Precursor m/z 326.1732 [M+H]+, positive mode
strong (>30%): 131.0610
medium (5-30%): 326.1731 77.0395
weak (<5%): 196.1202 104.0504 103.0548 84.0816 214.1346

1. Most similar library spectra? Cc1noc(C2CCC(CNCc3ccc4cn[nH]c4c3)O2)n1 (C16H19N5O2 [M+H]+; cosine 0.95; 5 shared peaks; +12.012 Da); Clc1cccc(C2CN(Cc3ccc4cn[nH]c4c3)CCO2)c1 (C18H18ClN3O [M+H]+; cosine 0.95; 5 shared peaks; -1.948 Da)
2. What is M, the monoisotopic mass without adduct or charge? 325.1651
3. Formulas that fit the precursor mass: C16H19N7O (+2.5 ppm), C14H24N5O2P (-2.6 ppm), C13H29ClN3O2P (-8.2 ppm); 33 CHNOPSFCl formulas within 10 ppm
4. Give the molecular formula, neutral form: C16H19N7O
5. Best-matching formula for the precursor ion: C16H20N7O+
6. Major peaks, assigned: 196.1202 C8H14N5O+; 131.0610 C8H7N2+; 77.0395 C6H5+
7. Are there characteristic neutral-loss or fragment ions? 84.0816 = tetrahydropyridinium (piperidine type); 77.0395 = phenyl
8. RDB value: 11
9. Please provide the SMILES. c1nc(C(N)=O)nn1C1CCCN(Cc2cccc3cn[nH]c23)C1
10. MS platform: Bruker timsTOF Pro 2
11. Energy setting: stepped 20/40/60 eV
12. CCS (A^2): 172.7
